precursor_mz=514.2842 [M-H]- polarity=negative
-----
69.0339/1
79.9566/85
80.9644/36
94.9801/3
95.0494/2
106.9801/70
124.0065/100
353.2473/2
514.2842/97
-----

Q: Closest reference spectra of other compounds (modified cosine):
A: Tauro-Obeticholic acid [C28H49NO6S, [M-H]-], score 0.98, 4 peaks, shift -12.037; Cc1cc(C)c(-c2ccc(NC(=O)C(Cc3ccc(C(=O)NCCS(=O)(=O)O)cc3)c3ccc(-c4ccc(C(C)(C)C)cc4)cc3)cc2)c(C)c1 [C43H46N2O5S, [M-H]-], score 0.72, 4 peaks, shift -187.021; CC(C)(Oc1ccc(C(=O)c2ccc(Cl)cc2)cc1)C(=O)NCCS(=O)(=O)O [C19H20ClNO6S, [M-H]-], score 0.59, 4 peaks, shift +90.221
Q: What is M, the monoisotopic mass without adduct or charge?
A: 515.2917
Q: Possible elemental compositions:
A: C26H45NO7S (-0.4 ppm), C21H44Cl2FN7O2 (-0.5 ppm), C23H45F3N3O2PS (-1.4 ppm), C28H47Cl2NO3 (-3.5 ppm); 72 CHNOPSFCl formulas within 5 ppm
Q: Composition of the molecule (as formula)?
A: C26H45NO7S
Q: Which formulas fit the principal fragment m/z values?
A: 124.0065 C2H6NO3S-; 106.9801 C2H3O3S-; 94.9801 CH3O3S-; 80.9644 HO3S-; 79.9566 O3S-
Q: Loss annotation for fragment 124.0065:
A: C24H38O4
Q: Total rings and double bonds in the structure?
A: 5
Q: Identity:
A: Taurocholic acid
Q: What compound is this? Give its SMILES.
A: CC(CCC(=O)NCCS(=O)(=O)O)C1CCC2C3C(O)CC4CC(O)CCC4(C)C3CC(O)C12C
Q: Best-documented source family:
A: Hominidae
Q: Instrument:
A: Orbitrap ID-X
Q: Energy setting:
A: NCE 20/60/75 merged
